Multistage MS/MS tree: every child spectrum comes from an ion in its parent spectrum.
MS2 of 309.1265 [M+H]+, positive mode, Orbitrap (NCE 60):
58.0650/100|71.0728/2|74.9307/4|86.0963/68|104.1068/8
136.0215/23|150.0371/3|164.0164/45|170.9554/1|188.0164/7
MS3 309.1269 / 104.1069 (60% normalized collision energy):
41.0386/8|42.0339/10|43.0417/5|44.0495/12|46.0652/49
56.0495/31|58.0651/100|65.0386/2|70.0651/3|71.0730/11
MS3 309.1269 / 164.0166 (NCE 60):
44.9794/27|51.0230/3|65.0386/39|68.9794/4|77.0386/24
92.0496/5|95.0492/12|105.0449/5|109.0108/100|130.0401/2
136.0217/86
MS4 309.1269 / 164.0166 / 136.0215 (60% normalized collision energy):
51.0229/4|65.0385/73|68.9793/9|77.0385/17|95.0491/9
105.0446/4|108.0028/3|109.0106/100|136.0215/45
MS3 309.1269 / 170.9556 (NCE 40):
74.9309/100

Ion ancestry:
C15H21N2O3S+, minus C10H7NO2S gives C5H14NO+
C15H21N2O3S+, minus C7H15NO2 gives C8H6NOS+, minus CO gives C7H6NS+
- Formula: C15H20N2O3S
- Assigned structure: CN(C)CCCOC(=O)CC1Sc2ccccc2NC1=O
